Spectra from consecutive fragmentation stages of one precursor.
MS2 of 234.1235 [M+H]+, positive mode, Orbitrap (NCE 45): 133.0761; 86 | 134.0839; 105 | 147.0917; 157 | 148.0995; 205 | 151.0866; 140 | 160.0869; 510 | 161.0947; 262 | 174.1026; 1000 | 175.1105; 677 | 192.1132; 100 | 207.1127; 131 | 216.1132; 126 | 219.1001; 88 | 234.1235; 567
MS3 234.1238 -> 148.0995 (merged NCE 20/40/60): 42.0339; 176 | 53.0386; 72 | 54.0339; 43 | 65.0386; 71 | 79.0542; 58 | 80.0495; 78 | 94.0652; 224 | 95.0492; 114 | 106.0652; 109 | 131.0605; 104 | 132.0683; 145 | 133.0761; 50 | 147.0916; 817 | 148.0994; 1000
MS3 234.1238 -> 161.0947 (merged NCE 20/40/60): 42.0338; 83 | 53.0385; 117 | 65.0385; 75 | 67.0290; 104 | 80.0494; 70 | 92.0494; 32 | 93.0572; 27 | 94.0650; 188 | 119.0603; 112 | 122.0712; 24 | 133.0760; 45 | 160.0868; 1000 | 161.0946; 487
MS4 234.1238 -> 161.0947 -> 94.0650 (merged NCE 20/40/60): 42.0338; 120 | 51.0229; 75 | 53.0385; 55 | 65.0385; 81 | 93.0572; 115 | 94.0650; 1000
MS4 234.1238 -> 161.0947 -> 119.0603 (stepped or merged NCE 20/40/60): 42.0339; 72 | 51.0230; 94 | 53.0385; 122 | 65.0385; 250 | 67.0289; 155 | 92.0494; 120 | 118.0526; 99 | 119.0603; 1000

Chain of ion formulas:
C12H16N3O2+ -(C3H5O2)-> C9H11N3+ -(C2H4N)-> C7H7N2+
1. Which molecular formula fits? C12H15N3O2
2. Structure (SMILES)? Cc1cc2nc(C)c(CCC(=O)O)c(C)n2n1
